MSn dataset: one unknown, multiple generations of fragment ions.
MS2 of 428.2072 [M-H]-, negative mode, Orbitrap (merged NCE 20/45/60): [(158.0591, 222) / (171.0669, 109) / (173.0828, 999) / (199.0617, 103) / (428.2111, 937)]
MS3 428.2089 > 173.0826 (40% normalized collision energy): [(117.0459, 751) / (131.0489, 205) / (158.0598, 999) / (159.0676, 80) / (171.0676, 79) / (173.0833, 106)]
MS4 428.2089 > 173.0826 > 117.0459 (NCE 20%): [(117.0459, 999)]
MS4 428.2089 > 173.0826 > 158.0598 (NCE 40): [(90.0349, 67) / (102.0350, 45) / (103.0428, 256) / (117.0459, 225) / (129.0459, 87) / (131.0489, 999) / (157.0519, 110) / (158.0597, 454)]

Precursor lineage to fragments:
C25H26N5O2- -(C16H17NO2)-> C9H9N4- -(C2H4N2)-> C7H5N2-
C25H26N5O2- -(C16H17NO2)-> C9H9N4- -(CH3)-> C8H6N4-
1. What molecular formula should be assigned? C25H27N5O2
2. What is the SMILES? Cn1cnnc1-c1cccc(NC(=O)C2CC3CCCCC3N2C(=O)c2ccccc2)c1
